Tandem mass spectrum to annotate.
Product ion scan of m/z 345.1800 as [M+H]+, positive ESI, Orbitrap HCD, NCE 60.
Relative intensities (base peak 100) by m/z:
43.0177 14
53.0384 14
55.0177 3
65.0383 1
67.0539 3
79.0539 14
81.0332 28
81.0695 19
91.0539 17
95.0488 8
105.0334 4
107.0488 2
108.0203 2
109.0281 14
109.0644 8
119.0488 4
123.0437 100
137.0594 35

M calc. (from [M+H]+): 345.1800 - 1.0073 = 344.1727 Da
Mass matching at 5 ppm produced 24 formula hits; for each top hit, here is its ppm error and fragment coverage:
C14H25ClN6O2 -0.1 ppm, 100%
C13H25N6O3P +0.4 ppm, 100%
C19H24N2O4 -2.6 ppm, 100%
Tie-break: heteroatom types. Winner C19H24N2O4 (-2.6 ppm, RDBE 9); runner-up C14H25ClN6O2 needs more element kinds.
Fragment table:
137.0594 C8H9O2+, loss of C11H16N2O2
123.0437 C7H7O2+, loss of C12H18N2O2
91.0539 C7H7+, loss of C12H18N2O4
81.0695 C6H9+, loss of C13H16N2O4
81.0332 C5H5O+, loss of C14H20N2O3
Here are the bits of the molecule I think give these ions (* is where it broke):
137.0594 *C(=O)c1ccoc1CCC
123.0437 *C(=O)c1cc(C)oc1C
Result: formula C19H24N2O4, SMILES c1cc(C(=O)N2CCN(C(=O)c3cc(C)oc3C)CC2)c(CCC)o1
